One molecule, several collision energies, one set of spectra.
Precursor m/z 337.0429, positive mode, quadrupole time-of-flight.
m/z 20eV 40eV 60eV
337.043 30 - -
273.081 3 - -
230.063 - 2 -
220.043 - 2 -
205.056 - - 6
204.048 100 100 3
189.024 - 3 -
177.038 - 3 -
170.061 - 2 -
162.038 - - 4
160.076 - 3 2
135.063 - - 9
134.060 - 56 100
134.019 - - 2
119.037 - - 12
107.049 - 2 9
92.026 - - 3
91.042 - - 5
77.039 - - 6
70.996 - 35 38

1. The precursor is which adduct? [M+H]+
2. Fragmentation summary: 204.048 C11H10NOS+
3. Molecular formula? C13H12N4O3S2
4. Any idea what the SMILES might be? COc1cccc(-c2nc(CS(=O)(=O)c3nnc[nH]3)cs2)c1
